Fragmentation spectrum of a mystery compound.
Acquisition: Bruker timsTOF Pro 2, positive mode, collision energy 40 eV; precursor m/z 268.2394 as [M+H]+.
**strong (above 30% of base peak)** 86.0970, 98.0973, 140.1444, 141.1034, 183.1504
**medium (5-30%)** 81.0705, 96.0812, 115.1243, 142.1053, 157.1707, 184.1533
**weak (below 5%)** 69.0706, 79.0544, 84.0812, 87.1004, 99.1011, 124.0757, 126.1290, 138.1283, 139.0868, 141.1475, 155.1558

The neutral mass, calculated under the [M+H]+ assumption, is 268.2394 - 1.0073 = 267.2321 Da.
With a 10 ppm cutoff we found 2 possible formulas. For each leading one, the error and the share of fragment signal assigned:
C15H29N3O +4.0 ppm, 96%
C8H26FN9 +9.7 ppm, 32%
The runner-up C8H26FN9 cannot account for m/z 141.1034, which C15H29N3O explains as C7H13N2O+.
Since C15H29N3O explains more fragment intensity than any rival, it was chosen (+4.0 ppm, RDBE 3).
Given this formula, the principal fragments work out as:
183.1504 C10H19N2O+, loss of C5H11N
157.1707 C9H21N2+, loss of C6H9NO
141.1034 C7H13N2O+, loss of C8H17N
140.1444 C9H18N+, loss of C6H12N2O
115.1243 C6H15N2+, loss of C9H15NO
98.0973 C6H12N+, loss of C9H18N2O
96.0812 C6H10N+, loss of C9H20N2O
86.0970 C5H12N+, loss of C10H18N2O
81.0705 C6H9+, loss of C9H21N3O
Confirmed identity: 3-(1-cyclopropylethyl)-1-{[1-(propan-2-yl)piperidin-3-yl]methyl}urea, C15H29N3O, C(NC(=O)NC(C)C1CC1)C1CCCN(C(C)C)C1
